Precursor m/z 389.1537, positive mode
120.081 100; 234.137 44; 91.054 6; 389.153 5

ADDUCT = [M+H]+
FORMULA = C20H24N2O4S
PRECURSOR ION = C20H25N2O4S+
FRAGMENTS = 234.137 C13H18N2O2+; 120.081 C8H10N+; 91.054 C7H7+
SMILES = Cc1ccc(S(=O)(=O)N(CC(=O)N2CCOCC2)c2ccccc2C)cc1
NAME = 4-methyl-N-(2-methylphenyl)-N-[2-(morpholin-4-yl)-2-oxoethyl]benzene-1-sulfonamide
INSTRUMENT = Bruker timsTOF Pro 2
COLLISION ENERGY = stepped 20/40/60 eV
CCS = 185.5
